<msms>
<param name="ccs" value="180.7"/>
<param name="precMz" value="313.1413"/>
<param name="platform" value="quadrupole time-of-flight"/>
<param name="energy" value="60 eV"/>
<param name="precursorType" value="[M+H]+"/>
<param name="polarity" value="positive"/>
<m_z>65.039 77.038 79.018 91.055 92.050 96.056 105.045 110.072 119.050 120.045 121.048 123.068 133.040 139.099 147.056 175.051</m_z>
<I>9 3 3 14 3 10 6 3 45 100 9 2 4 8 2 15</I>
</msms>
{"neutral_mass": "312.1335", "fragments": "175.051 C9H7N2O2+; 139.099 C6H11N4+; 133.040 C7H5N2O+; 105.045 C6H5N2+; 96.056 C4H6N3+; 79.018 C5H3O+; 65.039 C5H5+", "formula": "C15H16N6O2", "rdbe": "11", "groups": "amide, furan, pyrazole", "smiles": "Cc1ccc(-c2cc(C(=O)N3CCn4c(C)nnc4C3)[nH]n2)o1", "name": "5-{3-methyl-5H,6H,7H,8H-[1,2,4]triazolo[4,3-a]pyrazine-7-carbonyl}-3-(5-methylfuran-2-yl)-1H-pyrazole"}
